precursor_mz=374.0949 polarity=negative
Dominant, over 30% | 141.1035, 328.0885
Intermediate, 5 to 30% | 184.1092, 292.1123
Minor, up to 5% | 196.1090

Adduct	[M+HCOO]-
Neutral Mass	329.0965
Candidate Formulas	C14H20ClN3O2S (+0.7 ppm), C10H18F3N5S2 (+3.4 ppm), C11H18ClF2N3O4 (+4.0 ppm), C23H11N3 (+4.3 ppm), C10H13F2N9S (-4.8 ppm); 61 CHNOPSFCl formulas within 10 ppm
Formula	C14H20ClN3O2S
Neutral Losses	CH2O2 (formic acid from the adduct) to 328.0885
Smiles	CC(=O)NC1CCCN(C(=O)NCCc2ccc(Cl)s2)C1
Name	N-[2-(5-chlorothiophen-2-yl)ethyl]-3-acetamidopiperidine-1-carboxamide
Instrument	Bruker timsTOF Pro 2
Collision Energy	20 eV
Ccs	187.2
